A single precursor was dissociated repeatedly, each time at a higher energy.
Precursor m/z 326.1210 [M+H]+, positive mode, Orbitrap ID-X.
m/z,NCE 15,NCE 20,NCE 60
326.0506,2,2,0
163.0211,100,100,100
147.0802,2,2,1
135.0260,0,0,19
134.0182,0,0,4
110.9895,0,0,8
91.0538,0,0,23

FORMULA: C19H19NO2S
SMILES: O=C(CCCc1ccccc1)NCc1ccc(-c2ccsc2)o1
